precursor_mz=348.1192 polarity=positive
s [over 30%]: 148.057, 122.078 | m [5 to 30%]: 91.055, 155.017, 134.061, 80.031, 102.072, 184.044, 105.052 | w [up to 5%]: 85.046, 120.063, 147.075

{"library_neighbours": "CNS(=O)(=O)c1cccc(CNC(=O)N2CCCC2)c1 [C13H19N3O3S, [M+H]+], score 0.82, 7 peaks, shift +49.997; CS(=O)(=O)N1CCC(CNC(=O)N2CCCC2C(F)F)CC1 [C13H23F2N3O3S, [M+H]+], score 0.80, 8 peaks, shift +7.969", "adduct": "[M+H]+", "candidate_formulas": "C14H19F2N3O3S (+1.2 ppm), C15H12F3N7 (+3.7 ppm), C14H22FN3O2S2 (-5.3 ppm); 78 CHNOPSFCl formulas within 10 ppm", "formula": "C14H19F2N3O3S", "precursor_ion": "C14H20F2N3O3S+", "smiles": "CNS(=O)(=O)c1cccc(CNC(=O)N2CCCC2C(F)F)c1", "instrument": "Bruker timsTOF Pro 2", "collision_energy": "40 eV", "ccs": "177.0"}
